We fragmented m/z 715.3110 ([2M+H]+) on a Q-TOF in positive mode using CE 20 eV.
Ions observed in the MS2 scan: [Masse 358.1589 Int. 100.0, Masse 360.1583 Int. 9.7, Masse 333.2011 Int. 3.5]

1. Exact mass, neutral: 357.1511
2. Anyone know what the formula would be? C19H23N3O2S
